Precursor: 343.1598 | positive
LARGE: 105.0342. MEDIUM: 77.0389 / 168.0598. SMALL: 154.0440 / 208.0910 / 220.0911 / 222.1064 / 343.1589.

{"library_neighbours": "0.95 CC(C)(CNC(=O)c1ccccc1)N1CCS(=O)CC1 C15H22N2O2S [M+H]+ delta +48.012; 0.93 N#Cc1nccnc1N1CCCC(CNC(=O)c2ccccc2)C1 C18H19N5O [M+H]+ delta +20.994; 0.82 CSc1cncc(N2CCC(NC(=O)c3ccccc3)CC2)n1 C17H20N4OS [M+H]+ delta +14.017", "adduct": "[M+H]+", "neutral_mass": "342.1514", "candidate_formulas": "C10H24ClFN8S (+2.3 ppm), C18H22N4OS (+3.2 ppm), C10H18F4N8O (-4.2 ppm), C16H24FN2O3P (+4.9 ppm), C15H26N4OS2 (-6.7 ppm); 52 CHNOPSFCl formulas within 10 ppm", "formula": "C18H22N4OS", "fragments": "168.0598 C7H10N3S+, 105.0342 C7H5O+, 77.0389 C6H5+", "diagnostic_ions": "105.0342 = benzoyl, 77.0389 = phenyl", "smiles": "CSc1cncc(N2CCCC(CNC(=O)c3ccccc3)C2)n1", "name": "N-({1-[6-(methylsulfanyl)pyrazin-2-yl]piperidin-3-yl}methyl)benzamide", "instrument": "Bruker timsTOF Pro 2", "collision_energy": "40 eV", "ccs": "180.3"}
